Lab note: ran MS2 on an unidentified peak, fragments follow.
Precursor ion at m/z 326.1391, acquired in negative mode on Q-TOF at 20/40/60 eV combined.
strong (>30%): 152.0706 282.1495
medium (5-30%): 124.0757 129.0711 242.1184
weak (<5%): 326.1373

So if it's [M-H]-, the molecule itself is 326.1391 + 1.0073 = 327.1464 Da.
The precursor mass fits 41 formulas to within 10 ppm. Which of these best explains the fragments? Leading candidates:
C14H22ClN5O2 +0.5 ppm, 100%
C19H21NO4 -2.1 ppm, 100%
C15H17N7O2 +6.1 ppm, 100%
Coverage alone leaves C19H21NO4 and C15H17N7O2 tied. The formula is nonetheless C19H21NO4 (-2.1 ppm, RDBE 10).
Top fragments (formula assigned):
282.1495 C18H20NO2-, loss of carbon dioxide (CO2)
242.1184 C15H16NO2-, loss of C4H4O2
152.0706 C8H10NO2-, loss of C11H10O2
129.0711 C10H9-, loss of C9H11NO4
124.0757 C7H10NO-, loss of C12H10O3
Which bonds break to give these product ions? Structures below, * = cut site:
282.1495 *c1coc(C(=O)N(CCC)C2CCc3ccccc3C2)c1
242.1184 *c1coc(C(=O)N(*)C2CCc3ccccc3C2)c1
152.0706 *c1coc(C(=O)N(*)CCC)c1
129.0711 *C1CCc2ccccc2C1
Match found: C19H21NO4 / CCCN(C(=O)c1cc(C(=O)O)co1)C1CCc2ccccc2C1
Any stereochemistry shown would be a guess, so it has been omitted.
